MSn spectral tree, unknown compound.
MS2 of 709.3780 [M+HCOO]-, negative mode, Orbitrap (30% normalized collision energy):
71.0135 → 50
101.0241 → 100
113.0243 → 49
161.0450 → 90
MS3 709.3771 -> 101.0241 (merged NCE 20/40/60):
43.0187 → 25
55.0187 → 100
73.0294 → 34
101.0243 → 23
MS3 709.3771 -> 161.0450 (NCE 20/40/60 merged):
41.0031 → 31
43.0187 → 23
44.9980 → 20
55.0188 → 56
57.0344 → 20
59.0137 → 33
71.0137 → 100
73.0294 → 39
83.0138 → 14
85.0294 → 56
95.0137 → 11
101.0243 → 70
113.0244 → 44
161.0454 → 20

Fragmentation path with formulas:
C37H57O13- -(C33H52O10)-> C4H5O3-
C37H57O13- -(C31H48O8)-> C6H9O5-
Empirical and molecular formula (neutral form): C36H56O11
Candidate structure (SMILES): C=C(C)CCC(=O)C(C)(O)C1C(O)CC2(C)C3CC=C4C(CC(O)C(OC5OC(CO)C(O)C(O)C5O)C4(C)C)C3(C)C(=O)CC12C
